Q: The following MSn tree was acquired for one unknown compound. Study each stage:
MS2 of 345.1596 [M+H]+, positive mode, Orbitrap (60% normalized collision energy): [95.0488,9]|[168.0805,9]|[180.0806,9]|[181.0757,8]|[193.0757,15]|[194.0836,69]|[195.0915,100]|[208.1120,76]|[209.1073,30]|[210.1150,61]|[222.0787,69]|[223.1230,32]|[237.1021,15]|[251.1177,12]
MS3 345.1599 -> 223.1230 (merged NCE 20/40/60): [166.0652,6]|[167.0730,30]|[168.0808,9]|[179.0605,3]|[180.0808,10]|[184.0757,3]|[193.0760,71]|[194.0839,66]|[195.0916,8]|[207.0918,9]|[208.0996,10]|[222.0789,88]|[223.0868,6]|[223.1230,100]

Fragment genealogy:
C22H21N2O2+ -(C7H6O2)-> C15H15N2+
Question: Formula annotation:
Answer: C22H20N2O2
Question: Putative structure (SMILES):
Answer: CCn1c2ccccc2c2cc(NC(=O)COc3ccccc3)ccc21
